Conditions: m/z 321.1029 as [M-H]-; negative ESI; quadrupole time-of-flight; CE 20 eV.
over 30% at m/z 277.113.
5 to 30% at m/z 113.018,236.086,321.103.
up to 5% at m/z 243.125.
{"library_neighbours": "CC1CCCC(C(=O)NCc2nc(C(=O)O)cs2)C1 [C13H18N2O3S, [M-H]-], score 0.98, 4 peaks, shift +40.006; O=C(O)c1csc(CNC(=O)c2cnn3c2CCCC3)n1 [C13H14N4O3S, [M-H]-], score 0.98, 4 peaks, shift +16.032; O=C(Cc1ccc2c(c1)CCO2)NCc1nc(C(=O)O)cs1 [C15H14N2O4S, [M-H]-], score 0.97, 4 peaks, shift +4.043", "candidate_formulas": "C15H24Cl2O3 (-0.2 ppm), C14H18N4O3S (+0.7 ppm), C8H20F2N4O5S (-6.4 ppm); 59 CHNOPSFCl formulas within 10 ppm", "formula": "C14H18N4O3S", "rdbe": "8", "smiles": "Cc1nn(C)c(C)c1C(C)C(=O)NCc1nc(C(=O)O)cs1"}
